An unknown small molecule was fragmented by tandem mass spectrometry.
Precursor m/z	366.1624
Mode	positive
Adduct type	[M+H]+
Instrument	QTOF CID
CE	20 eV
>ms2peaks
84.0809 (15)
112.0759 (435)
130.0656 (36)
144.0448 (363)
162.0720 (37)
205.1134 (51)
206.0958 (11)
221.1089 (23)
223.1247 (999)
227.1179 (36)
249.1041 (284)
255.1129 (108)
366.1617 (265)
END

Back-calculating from [M+H]+, 366.1624 - 1.0073 yields a neutral mass of 365.1551 Da.
Got 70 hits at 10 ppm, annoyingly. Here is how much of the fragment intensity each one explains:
C18H21F2N3O3 +0.1 ppm, 100%
C14H20FN9S +1.3 ppm, 100%
C21H20FN3O2 +3.2 ppm, 100%
C16H21ClFN7 +5.5 ppm, 100%
Explained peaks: C21H20FN3O2 ties C18H21F2N3O3. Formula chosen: C21H20FN3O2 (+3.2 ppm, RDBE 13).
Product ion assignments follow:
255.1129 C15H15N2O2+, loss of C6H6FN
249.1041 C13H14FN2O2+, loss of C8H7N
223.1247 C12H16FN2O+, loss of C9H5NO
205.1134 C12H14FN2+, loss of C9H7NO2
162.0720 C10H9FN+, loss of C11H12N2O2
144.0448 C9H6NO+, loss of C12H15FN2O
112.0759 C6H10NO+, loss of C15H11FN2O
Fragment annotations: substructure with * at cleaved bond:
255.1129 *C(=O)C1CCN(C(=O)c2cc3ccccc3[nH]2)CC1
249.1041 *C(=O)N1CCC(C(=O)Nc2ccc(F)cc2)CC1
223.1247 *N1CCC(C(=O)Nc2ccc(F)cc2)CC1
144.0448 *C(=O)c1cc2ccccc2[nH]1
The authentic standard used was N-(4-fluorophenyl)-1-(1H-indole-2-carbonyl)piperidine-4-carboxamide, C21H20FN3O2, SMILES O=C(Nc1ccc(F)cc1)C1CCN(C(=O)c2cc3ccccc3[nH]2)CC1.
